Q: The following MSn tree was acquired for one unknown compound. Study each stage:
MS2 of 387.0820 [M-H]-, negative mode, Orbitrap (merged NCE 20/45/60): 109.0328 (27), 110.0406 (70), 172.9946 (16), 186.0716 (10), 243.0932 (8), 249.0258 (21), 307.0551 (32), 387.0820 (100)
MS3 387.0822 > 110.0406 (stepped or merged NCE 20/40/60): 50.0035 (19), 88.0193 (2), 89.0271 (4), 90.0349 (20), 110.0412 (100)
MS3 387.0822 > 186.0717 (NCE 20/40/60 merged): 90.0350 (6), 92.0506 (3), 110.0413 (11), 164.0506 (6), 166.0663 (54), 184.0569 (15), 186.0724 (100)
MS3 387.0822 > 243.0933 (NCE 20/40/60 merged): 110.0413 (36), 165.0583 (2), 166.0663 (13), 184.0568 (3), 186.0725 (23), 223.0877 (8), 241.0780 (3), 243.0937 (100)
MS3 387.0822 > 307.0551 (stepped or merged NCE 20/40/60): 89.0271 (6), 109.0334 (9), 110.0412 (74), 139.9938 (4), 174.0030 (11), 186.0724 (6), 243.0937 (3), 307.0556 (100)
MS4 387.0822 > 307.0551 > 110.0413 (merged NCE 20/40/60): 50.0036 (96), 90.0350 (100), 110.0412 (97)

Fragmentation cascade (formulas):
C19H16FN2O4S- -(C13H11NO4S)-> C6H5FN-
C19H16FN2O4S- -(C2H5FO2)-> C17H11N2O2S-
formula	C19H17FN2O4S
smiles	CN(Cc1ccco1)C(=O)c1cccc(S(=O)(=O)Nc2ccccc2F)c1
